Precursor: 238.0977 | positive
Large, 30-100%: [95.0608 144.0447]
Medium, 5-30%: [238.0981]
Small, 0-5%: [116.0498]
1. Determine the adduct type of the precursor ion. [M+H]+
2. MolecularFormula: C14H11N3O
3. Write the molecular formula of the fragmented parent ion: C14H12N3O+
4. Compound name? N-(pyridin-4-yl)-1H-indole-7-carboxamide
5. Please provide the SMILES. c1(C(=O)Nc2ccncc2)cccc2cc[nH]c12
6. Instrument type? Bruker timsTOF Pro 2
7. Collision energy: 20 eV
8. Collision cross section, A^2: 157.4
